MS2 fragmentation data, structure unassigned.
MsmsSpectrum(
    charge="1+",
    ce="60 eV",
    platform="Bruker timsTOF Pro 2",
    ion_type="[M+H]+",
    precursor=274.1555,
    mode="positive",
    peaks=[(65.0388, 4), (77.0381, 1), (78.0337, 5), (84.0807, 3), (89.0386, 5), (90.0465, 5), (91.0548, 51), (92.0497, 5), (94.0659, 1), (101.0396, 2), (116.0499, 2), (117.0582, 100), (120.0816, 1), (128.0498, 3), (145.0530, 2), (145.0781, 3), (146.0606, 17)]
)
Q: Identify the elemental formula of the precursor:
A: C15H20N3O2+
Q: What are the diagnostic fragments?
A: 84.0807 = tetrahydropyridinium (piperidine type)
Q: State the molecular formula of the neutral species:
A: C15H19N3O2
Q: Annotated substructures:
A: amide, lactam, pyridine
Q: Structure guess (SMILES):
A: CC1NC(=O)CCC1NC(=O)c1cccnc1C1CC1
